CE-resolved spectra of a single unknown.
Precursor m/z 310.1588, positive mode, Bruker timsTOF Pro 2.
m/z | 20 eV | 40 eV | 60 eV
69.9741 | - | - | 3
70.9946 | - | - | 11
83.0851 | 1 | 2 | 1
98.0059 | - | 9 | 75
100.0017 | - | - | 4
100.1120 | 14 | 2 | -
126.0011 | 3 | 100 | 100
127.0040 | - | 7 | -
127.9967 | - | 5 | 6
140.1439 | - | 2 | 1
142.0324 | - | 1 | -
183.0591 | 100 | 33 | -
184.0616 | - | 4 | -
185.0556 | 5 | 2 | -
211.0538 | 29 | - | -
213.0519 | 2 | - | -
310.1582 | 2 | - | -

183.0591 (C8H11N2OS+) rules the low-energy spectrum, and 126.0011 (C5H4NOS+) rules the high-energy one.
adduct	[M+H]+
fragments	211.0538 C9H11N2O2S+; 183.0591 C8H11N2OS+; 126.0011 C5H4NOS+; 100.1120 C6H14N+; 98.0059 C4H4NS+
formula	C15H23N3O2S
smiles	Cc1cc(C(=O)NC(C)(C)C(=O)NCC2CCCC2)ns1
